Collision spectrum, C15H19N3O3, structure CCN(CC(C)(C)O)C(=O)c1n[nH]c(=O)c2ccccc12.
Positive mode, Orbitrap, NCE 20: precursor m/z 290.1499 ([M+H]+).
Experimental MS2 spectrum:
* 272.139:1000 (C15H18N3O2+)
* 100.112:373 (C6H14N+)
* 191.045:223
* 290.150:25 (C15H20N3O3+)
* 201.102:21
